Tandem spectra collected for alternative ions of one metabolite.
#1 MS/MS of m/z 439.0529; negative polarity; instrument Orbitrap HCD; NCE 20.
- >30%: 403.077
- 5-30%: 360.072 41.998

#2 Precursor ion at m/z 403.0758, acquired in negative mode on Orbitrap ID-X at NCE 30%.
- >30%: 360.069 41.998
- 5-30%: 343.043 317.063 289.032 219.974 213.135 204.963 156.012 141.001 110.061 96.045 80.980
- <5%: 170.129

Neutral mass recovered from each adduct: 404.0835 from 439.0529 as [M+Cl]-, 404.0831 from 403.0758 as [M-H]-.
Top-ranked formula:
C14H20N4O6S2
Major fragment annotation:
from the [M+Cl]- precursor, 403.077 C14H19N4O6S2-; 41.998 CNO-
Any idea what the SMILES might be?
COC(=O)c1csc(S(=O)(=O)N2CCN(C(C)C(=O)NC(N)=O)CC2)c1
